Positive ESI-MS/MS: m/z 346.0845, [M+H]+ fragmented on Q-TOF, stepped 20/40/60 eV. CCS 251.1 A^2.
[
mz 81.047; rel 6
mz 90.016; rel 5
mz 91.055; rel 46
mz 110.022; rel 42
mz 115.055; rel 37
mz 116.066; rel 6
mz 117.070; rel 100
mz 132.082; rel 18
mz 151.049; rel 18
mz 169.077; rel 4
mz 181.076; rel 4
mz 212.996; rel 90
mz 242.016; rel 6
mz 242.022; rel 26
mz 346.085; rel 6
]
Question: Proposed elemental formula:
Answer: C14H14F3N3O2S
Question: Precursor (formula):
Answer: C14H15F3N3O2S+
Question: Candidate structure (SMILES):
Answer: O=S(=O)(NCC1Cc2ccccc21)c1cnn(CC(F)(F)F)c1
Question: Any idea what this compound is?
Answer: N-({bicyclo[4.2.0]octa-1,3,5-trien-7-yl}methyl)-1-(2,2,2-trifluoroethyl)-1H-pyrazole-4-sulfonamide
